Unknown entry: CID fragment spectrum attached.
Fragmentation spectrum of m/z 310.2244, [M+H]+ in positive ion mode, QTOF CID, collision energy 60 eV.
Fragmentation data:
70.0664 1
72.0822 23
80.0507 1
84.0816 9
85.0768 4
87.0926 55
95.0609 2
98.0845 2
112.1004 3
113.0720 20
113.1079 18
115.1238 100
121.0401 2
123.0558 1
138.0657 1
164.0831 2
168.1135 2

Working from [M+H]+: M = 310.2244 - 1.0073 = 309.2171 Da.
Mass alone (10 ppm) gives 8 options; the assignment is C15H27N5O2, error +2.1 ppm, RDBE 5.
Peak-by-peak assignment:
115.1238 C6H15N2+, loss of C9H13N3O2
113.1079 C6H13N2+, loss of C9H15N3O2
113.0720 C5H9N2O+, loss of C10H19N3O
112.1004 C6H12N2+, loss of C9H16N3O2
87.0926 C4H11N2+, loss of C11H17N3O2
85.0768 C4H9N2+, loss of C11H19N3O2
84.0816 C5H10N+, loss of C10H18N4O2
72.0822 C4H10N+, loss of C11H18N4O2
Result: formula C15H27N5O2, SMILES COCCn1nc(C)c(NC(=O)N2CCCN(C)CC2)c1C
